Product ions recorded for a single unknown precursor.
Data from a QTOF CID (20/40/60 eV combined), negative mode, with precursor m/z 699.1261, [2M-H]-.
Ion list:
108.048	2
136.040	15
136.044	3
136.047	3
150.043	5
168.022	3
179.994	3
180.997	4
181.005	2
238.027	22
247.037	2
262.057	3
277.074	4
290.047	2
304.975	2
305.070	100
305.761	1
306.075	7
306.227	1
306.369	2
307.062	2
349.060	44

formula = C16H15ClN2O5
groups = carboxylic acid, amide, methoxy, benzene ring, aryl chloride
smiles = COc1ccc(C(NC(=O)c2cc(C3CC3)no2)C(=O)O)cc1Cl
